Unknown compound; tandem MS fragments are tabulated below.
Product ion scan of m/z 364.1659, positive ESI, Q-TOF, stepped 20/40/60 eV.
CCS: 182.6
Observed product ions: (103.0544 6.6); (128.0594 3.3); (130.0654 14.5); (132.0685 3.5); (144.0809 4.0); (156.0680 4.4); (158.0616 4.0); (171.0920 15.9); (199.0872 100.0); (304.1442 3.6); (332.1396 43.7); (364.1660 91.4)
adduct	[M+H]+
neutral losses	CH4O (methanol) to 332.1396
formula	C21H21N3O3
smiles	COC(=O)c1ccc(C)c(NC(=O)c2ccc(-n3nc(C)cc3C)cc2)c1
